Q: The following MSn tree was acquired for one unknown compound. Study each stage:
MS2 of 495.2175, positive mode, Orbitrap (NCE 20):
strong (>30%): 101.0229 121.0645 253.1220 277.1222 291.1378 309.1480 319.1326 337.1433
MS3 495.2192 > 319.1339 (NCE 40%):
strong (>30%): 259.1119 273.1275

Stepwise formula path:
C26H33F2O7+ -(C8H13FO3)-> C18H20FO4+
Which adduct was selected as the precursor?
[M+H]+
What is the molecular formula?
C26H32F2O7
Which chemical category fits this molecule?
Lipids and lipid-like molecules > Steroids and steroid derivatives > Pregnane steroids
Name:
fluocinonide
Canonical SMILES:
CC(=O)OCC(=O)C12OC(C)(C)OC1CC1C3CC(F)C4=CC(=O)C=CC4(C)C3(F)C(O)CC12C
